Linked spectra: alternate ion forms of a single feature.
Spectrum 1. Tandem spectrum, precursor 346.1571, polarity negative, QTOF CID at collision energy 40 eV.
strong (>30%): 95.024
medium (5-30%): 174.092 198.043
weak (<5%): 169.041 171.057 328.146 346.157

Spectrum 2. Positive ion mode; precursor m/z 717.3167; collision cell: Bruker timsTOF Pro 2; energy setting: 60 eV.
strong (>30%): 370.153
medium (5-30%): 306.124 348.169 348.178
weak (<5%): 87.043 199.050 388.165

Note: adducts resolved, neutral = 347.1644 from 346.1571 as [M-H]-, 347.1637 from 717.3167 as [2M+Na]+.
Q: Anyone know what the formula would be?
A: C21H21N3O2
Q: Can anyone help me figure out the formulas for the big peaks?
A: from the [2M+Na]+ precursor, 370.153 C21H21N3NaO2+, 306.124 C18H16N3O2+, 199.050 C11H7N2O2+
Q: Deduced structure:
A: Cc1cccc(C(C)C)c1NC(=O)c1cccc(Oc2cnccn2)c1
